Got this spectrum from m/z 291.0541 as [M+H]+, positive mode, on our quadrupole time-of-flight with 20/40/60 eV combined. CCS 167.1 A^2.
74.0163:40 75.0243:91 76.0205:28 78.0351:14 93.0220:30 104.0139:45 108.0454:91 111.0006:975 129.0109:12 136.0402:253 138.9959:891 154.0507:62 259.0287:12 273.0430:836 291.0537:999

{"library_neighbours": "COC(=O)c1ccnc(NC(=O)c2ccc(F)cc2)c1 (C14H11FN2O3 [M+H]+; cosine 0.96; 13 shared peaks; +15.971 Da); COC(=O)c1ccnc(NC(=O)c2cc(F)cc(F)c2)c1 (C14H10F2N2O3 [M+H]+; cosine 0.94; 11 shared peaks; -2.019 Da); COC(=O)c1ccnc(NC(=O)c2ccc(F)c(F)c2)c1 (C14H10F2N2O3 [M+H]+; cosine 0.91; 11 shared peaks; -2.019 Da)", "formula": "C14H11ClN2O3", "name": "methyl 2-(3-chlorobenzamido)pyridine-4-carboxylate", "smiles": "c1(C(=O)OC)ccnc(NC(=O)c2cccc(Cl)c2)c1"}
